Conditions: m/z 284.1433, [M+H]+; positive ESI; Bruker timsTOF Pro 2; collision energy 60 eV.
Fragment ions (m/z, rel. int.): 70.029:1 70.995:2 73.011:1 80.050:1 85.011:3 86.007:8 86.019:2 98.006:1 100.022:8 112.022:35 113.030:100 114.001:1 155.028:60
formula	C13H21N3O2S
smiles	CCC1(C)CN(C(=O)NCc2scnc2C)CCO1
name	2-ethyl-2-methyl-N-[(4-methyl-1,3-thiazol-5-yl)methyl]morpholine-4-carboxamide
